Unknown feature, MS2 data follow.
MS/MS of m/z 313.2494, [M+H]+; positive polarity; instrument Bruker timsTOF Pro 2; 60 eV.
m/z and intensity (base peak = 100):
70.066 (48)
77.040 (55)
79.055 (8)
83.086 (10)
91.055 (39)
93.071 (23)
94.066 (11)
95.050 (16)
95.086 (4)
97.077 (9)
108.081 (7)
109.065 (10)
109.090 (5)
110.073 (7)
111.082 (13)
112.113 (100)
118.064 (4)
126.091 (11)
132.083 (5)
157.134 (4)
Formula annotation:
C17H32N2O3
Suggested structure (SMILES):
CCOC1CC(CO)(NC2CCCN(C(C)C)C2=O)C1(C)C
